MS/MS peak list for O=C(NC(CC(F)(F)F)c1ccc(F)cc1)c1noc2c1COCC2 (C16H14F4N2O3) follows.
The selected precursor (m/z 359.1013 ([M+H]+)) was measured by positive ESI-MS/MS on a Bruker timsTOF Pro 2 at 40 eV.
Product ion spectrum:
(96.045 5)
(127.036 100)
(152.035 16)
(191.048 42)
Collision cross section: 175.7
